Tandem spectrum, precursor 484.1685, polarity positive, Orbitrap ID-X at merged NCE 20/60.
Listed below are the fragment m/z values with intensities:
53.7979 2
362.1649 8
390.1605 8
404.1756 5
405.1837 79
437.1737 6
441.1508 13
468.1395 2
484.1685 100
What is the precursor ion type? [M+H]+. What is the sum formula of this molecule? C28H25N3O3S. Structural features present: methoxy, benzene ring, pyridine, imidazole. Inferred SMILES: COc1ccc2cc(-c3c(-c4ccncc4)nc(-c4ccc(S(C)(=O)=O)cc4C)n3C)ccc2c1.
